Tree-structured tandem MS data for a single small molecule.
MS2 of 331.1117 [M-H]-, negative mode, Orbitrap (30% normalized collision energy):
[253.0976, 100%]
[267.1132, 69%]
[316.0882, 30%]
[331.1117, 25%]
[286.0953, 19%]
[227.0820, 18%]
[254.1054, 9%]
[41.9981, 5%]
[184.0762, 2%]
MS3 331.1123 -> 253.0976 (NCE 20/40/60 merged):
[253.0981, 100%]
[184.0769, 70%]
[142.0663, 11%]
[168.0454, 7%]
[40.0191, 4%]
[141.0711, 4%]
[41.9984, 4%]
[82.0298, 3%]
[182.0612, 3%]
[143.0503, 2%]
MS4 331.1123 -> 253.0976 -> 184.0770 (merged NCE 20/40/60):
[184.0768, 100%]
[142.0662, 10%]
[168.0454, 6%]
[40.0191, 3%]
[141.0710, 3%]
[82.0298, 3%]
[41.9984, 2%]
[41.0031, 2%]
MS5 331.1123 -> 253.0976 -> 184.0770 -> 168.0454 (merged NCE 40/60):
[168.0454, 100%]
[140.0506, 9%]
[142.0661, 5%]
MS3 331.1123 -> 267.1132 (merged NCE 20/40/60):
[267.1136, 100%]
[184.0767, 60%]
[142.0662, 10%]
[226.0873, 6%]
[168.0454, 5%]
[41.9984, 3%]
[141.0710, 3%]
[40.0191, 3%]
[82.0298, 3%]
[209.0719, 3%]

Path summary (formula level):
C17H19N2O3S- -(C2H6OS)-> C15H13N2O2- -(C3H3NO)-> C12H10NO- -(CH4)-> C11H6NO-
C17H19N2O3S- -(CH4OS)-> C16H15N2O2-
1. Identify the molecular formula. C17H20N2O3S
2. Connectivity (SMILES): Cc1[nH]c(=O)c(C(=O)NC(C)C[S+](C)[O-])cc1-c1ccccc1
